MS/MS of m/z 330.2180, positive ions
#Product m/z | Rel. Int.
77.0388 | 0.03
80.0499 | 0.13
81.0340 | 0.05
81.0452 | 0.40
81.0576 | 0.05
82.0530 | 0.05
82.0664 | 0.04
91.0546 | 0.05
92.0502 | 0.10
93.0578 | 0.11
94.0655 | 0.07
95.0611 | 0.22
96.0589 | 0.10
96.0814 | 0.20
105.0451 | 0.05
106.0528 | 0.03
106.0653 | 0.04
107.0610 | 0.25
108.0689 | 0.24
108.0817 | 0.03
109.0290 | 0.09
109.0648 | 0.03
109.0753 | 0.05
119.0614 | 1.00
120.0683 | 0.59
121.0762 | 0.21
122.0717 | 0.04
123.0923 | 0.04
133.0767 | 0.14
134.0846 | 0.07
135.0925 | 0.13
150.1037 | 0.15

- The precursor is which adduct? [M+H]+
- Based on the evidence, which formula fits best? C19H27N3O2
- What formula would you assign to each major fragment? 121.0762 C7H9N2+, 120.0683 C7H8N2+, 119.0614 C7H7N2+, 108.0689 C6H8N2+, 107.0610 C6H7N2+, 96.0814 C6H10N+, 95.0611 C5H7N2+, 81.0452 C4H5N2+
- Degrees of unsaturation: 8
- Predicted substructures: tertiary amine, benzene ring, piperidine, pyrazole
- Annotated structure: CCCOc1ccc(OCCN2CCCC(c3ccn[nH]3)C2)cc1
- Instrument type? Bruker timsTOF Pro 2
- Collision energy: 60 eV
- Collision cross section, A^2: 189.1
